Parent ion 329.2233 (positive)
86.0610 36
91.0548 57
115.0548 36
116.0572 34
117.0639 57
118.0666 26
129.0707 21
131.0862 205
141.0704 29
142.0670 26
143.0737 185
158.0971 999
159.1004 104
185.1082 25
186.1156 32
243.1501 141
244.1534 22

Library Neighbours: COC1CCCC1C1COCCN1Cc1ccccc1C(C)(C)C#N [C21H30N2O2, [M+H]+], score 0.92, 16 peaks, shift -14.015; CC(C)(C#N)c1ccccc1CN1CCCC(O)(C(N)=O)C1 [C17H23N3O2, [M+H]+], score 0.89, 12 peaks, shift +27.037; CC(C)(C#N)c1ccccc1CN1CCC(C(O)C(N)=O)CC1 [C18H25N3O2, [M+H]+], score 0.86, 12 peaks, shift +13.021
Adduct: [M+H]+
Candidate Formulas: C11H30FN6O2P (+2.5 ppm), C20H28N2O2 (+2.9 ppm), C14H30F2N2O4 (-4.1 ppm), C17H32ClF3 (+4.8 ppm), C25H28 (-9.4 ppm); 19 CHNOPSFCl formulas within 10 ppm
Formula: C20H28N2O2
Fragments: 243.1501 C15H19N2O+; 158.0971 C11H12N+; 143.0737 C10H9N+; 131.0862 C10H11+; 91.0548 C7H7+
Diagnostic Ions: 91.0548 = benzyl/tropylium
Smiles: CC(C)(C#N)c1ccccc1CN1CCOCC1C1CCCC1O
Instrument: Bruker timsTOF Pro 2
Collision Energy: 40 eV
Ccs: 176.1
